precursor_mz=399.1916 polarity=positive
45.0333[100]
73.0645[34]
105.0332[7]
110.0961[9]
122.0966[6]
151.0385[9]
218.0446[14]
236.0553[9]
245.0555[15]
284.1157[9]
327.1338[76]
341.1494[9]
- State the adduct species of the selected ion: [M+H]+
- Neutral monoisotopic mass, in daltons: 398.1842
- Elemental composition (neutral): C22H26N2O5
- Identify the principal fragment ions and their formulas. 341.1494 C19H21N2O4+; 327.1338 C18H19N2O4+; 245.0555 C12H9N2O4+; 73.0645 C4H9O+; 45.0333 C2H5O+
- Annotated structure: C(CCn1c(C2CCCCC2)nc2oc3cc(OC)ccc3c(=O)c2c1=O)OC
- Instrument: Orbitrap ID-X
- Energy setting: NCE 60%
